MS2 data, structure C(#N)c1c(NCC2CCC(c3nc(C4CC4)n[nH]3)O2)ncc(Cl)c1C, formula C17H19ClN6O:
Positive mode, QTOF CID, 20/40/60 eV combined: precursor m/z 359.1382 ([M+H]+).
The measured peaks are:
138.0666=0.06
148.0875=0.11
151.0062=0.04
162.1031=0.04
174.1032=0.20
180.0328=0.14
192.1140=0.08
206.0489=0.18
250.0748=0.11
341.1291=0.11
359.1386=1.00
CCS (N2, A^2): 183.4
